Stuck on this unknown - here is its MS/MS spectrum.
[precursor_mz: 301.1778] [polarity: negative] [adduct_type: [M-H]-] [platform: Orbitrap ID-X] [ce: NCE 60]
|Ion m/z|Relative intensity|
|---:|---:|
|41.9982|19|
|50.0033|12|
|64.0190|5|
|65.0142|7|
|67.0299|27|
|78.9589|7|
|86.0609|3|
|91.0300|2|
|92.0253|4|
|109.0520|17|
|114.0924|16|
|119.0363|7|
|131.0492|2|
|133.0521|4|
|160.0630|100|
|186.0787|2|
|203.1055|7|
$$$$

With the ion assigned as [M-H]-, the free molecule has mass 301.1778 + 1.0073 = 302.1851.
Searched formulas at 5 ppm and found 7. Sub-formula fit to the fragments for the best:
C15H30N2S2 +0.1 ppm, 21%
C15H22N6O -1.4 ppm, 97%
C14H26N2O5 +3.0 ppm, 37%
m/z 160.0630 is explained by C15H22N6O as C7H6N5-; no subformula of C14H26N2O5 matches it.
Top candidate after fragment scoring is C15H22N6O at -1.4 ppm with RDBE 8.
Assigned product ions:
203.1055 C9H11N6-, loss of C6H10O
160.0630 C7H6N5-, loss of C8H15NO
114.0924 C6H12NO-, loss of C9H9N5
67.0299 C3H3N2-, loss of C12H18N4O
65.0142 C3HN2-, loss of C12H20N4O
50.0033 C3N-, loss of C12H21N5O
41.9982 CNO-, loss of C14H21N5; cyanate
Interpreted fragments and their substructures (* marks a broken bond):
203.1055 *NCCNc1ccc(-n2cccn2)nn1
160.0630 *Nc1ccc(-n2cccn2)nn1
114.0924 *NC(=O)C(CC)CC
67.0299 *n1cccn1
Everything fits 2-ethyl-N-(2-{[6-(1H-pyrazol-1-yl)-3-pyridazinyl]amino}ethyl)butanamide, C15H22N6O, SMILES CCC(CC)C(=O)NCCNc1ccc(-n2cccn2)nn1.
